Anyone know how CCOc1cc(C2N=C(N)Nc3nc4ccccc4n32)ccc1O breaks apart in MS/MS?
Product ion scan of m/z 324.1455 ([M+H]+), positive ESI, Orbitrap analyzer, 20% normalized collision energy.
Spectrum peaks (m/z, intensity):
{"peaks": [[159.066, 8], [166.086, 33], [307.119, 7], [324.145, 100]]}
